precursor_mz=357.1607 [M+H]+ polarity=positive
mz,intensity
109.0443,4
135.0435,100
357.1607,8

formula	C20H21FN2O3
fragments	135.0435 C8H7O2+, 109.0443 C7H6F+
diagnostic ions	135.0435 = methylenedioxybenzyl or methoxybenzoyl; 109.0443 = fluorobenzyl
smiles	c1ccc(C(=O)NCC2CC(=O)N(Cc3ccc(F)cc3)C2)c(OC)c1
instrument	Orbitrap ID-X
collision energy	20% (normalized)
